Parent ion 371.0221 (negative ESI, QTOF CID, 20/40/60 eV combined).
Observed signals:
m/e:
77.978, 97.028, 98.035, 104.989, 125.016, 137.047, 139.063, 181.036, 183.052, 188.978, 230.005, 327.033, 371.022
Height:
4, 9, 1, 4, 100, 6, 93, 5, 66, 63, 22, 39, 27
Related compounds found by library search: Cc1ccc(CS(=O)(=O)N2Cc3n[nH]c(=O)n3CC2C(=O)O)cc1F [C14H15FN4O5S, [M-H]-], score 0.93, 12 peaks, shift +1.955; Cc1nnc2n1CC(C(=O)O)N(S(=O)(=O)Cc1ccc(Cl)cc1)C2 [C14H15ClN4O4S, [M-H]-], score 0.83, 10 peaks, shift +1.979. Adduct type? [M-H]-. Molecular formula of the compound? C13H13ClN4O5S. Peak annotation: 183.052 C6H7N4O3-, 139.063 C5H7N4O-, 125.016 C7H6Cl-. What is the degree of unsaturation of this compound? 9. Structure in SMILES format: O=C(O)C1Cn2c(n[nH]c2=O)CN1S(=O)(=O)Cc1ccccc1Cl.
